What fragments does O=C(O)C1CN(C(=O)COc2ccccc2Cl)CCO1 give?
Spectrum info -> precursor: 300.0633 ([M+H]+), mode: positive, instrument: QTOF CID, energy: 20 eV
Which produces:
strong (>30%): 254.0585 300.0647
medium (5-30%): 86.0607 127.0636 128.0701 132.0658 141.0106 144.0661 226.0640
weak (<5%): 98.0603 131.0581 173.0700
Ion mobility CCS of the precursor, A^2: 162.8
